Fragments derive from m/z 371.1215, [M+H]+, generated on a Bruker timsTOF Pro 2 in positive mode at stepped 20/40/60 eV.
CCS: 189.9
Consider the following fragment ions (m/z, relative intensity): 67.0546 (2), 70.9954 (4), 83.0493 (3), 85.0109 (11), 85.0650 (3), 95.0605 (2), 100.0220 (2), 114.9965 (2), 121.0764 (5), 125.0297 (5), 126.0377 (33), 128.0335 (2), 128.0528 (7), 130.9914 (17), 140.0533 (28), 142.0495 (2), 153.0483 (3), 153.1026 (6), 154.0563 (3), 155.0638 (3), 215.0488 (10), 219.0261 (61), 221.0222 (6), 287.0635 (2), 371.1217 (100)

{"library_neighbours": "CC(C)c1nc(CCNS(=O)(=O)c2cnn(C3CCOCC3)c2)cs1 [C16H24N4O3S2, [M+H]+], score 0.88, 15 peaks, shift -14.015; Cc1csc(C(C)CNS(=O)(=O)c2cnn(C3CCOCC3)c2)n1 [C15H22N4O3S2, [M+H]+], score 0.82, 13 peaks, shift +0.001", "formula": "C15H22N4O3S2", "fragments": "140.0533 C7H10NS+; 130.9914 C3H3N2O2S+; 126.0377 C6H8NS+", "smiles": "CCc1nc(CCNS(=O)(=O)c2cnn(C3CCOCC3)c2)cs1", "name": "N-[2-(2-ethyl-1,3-thiazol-4-yl)ethyl]-1-(oxan-4-yl)-1H-pyrazole-4-sulfonamide"}
